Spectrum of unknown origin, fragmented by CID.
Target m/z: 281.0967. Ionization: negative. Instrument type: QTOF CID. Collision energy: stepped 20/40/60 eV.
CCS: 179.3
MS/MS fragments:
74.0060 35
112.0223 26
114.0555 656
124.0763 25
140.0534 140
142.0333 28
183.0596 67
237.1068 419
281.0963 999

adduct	[M-H]-
formula	C13H18N2O3S
smiles	Cc1nc(CCCC(=O)N2CCC(C(=O)O)C2)cs1
